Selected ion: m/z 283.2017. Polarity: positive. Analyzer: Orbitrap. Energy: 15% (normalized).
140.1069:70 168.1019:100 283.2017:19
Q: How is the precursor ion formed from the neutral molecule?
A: [M+H]+
Q: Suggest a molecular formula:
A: C15H26N2O3
Q: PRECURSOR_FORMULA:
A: C15H27N2O3+
Q: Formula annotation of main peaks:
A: 168.1019 C9H14NO2+, 140.1069 C8H14NO+
Q: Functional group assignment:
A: amide, lactam, alcohol
Q: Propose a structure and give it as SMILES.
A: CC(C)C(C(=O)NC1CCC(O)CC1)N1CCCC1=O
